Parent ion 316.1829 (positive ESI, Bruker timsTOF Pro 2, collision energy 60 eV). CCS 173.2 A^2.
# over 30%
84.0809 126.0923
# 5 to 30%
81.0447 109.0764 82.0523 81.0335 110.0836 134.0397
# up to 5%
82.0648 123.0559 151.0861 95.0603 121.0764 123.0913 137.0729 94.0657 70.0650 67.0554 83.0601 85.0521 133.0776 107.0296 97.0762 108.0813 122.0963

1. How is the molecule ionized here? [M+H]+
2. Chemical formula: C18H22FN3O
3. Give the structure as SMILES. CC(=O)N(CC1CCCN1Cc1ccc(C#N)cc1F)C1CC1
4. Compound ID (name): N-({1-[(4-cyano-2-fluorophenyl)methyl]pyrrolidin-2-yl}methyl)-N-cyclopropylacetamide
